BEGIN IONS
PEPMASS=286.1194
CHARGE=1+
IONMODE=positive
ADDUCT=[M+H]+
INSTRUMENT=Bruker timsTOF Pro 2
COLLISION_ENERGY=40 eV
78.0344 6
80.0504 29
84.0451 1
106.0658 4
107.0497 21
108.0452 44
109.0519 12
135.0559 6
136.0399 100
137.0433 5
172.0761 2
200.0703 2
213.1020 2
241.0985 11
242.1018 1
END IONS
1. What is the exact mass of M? 285.1113
2. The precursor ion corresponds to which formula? C15H16N3O3+
3. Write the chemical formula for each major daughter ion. 136.0399 C7H6NO2+, 108.0452 C6H6NO+, 80.0504 C5H6N+
4. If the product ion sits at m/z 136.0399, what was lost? C8H10N2O
5. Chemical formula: C15H15N3O3
6. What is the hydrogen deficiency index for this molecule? 10
7. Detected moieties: amide; benzene ring; pyridine
8. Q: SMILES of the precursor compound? Cn1ccc(C(=O)Nc2ccc(CC(N)=O)cc2)cc1=O
